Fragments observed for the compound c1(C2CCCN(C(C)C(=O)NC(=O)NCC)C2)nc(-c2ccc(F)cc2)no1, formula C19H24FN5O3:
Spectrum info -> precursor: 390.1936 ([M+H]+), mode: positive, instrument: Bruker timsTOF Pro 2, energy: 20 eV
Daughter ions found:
181.098,3
274.136,21
319.157,8
345.136,100
390.195,4
CCS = 202.2
